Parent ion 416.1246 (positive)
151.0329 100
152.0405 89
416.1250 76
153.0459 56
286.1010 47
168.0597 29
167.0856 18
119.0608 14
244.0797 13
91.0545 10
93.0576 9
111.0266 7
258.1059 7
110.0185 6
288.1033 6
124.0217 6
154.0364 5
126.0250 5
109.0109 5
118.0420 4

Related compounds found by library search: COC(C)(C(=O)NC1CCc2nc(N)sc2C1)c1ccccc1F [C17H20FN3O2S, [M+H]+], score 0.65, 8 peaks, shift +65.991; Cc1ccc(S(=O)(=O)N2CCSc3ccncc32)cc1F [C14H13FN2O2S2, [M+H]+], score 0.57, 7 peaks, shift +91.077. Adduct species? [M+H]+. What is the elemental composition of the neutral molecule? C21H19F2N3O2S. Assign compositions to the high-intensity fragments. 286.1010 C15H16N3OS+, 258.1059 C14H16N3S+, 152.0405 C7H8N2S+, 151.0329 C7H7N2S+, 91.0545 C7H7+. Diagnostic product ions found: 91.0545 = benzyl/tropylium. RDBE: 13. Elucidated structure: Nc1nc2c(s1)CC(NC(=O)C(Oc1ccc(F)c(F)c1)c1ccccc1)CC2. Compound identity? N-[(6S)-2-amino-4,5,6,7-tetrahydro-1,3-benzothiazol-6-yl]-2-(3,4-difluorophenoxy)-2-phenylacetamide. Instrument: Bruker timsTOF Pro 2. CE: 20/40/60 eV combined. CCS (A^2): 191.6.
